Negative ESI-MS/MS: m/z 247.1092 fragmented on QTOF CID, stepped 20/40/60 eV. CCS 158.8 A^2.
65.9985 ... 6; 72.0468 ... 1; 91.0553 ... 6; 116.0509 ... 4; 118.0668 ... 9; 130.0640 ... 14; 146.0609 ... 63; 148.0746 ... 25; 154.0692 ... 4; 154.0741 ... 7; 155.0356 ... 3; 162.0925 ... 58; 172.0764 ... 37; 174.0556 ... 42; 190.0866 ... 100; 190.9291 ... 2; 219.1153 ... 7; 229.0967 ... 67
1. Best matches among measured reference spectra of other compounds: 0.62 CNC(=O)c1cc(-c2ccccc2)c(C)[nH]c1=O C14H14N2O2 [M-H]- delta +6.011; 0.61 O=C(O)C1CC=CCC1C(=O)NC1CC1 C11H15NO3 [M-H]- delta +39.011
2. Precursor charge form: [M-H]-
3. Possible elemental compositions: C13H16N2O3 (+1.5 ppm), C11H21O4P (-5.1 ppm), C13H16F4 (-9.4 ppm); 11 CHNOPSFCl formulas within 10 ppm
4. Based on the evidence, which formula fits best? C13H16N2O3
5. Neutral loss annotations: H2O (water) to 229.0967
6. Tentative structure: CNC(=O)CC(=O)NC1c2ccccc2CC1O
